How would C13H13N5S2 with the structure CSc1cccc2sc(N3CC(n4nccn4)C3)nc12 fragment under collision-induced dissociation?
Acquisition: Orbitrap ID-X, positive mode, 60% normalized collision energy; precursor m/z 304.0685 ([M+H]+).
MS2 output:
135.0133 26
162.0242 33
166.9854 38
187.0320 20
193.9963 100
209.0198 60
219.0042 63
220.0119 22
